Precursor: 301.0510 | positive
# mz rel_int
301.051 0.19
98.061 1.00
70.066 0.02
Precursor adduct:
[M+H]+
Formulas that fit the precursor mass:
C13H14Cl2N2O2 (+1.6 ppm), C12H8N6O2S (+2.6 ppm), C11H15F3O2S2 (-9.4 ppm); 69 CHNOPSFCl formulas within 10 ppm
So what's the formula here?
C13H14Cl2N2O2
Tentative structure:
Cc1c(Cl)cc(NC(=O)C2CCCC(=O)N2)cc1Cl
Instrument:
Bruker timsTOF Pro 2
Which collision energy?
20 eV
CCS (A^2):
176.3
